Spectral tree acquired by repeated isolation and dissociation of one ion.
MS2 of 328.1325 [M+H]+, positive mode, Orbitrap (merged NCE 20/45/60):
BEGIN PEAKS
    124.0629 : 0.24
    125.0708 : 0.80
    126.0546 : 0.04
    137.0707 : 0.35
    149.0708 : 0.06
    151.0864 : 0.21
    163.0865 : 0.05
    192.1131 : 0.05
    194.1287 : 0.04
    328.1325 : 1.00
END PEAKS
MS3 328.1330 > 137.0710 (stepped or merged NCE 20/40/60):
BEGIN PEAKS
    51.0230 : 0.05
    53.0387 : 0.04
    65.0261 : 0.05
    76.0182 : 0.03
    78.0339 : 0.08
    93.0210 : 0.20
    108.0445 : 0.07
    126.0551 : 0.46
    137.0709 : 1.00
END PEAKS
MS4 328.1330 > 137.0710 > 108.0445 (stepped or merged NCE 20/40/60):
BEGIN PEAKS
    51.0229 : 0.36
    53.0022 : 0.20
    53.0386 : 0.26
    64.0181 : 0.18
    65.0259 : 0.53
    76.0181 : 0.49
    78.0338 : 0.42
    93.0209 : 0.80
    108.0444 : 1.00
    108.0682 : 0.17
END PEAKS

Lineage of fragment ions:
C14H22N3O4S+ -(C7H13NO3S)-> C7H9N2O+ -(CH3N)-> C6H6NO+
1. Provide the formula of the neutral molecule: C14H21N3O4S
2. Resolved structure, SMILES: COc1ccnc(N2CCN(S(=O)(=O)C3CCOC3)CC2)c1
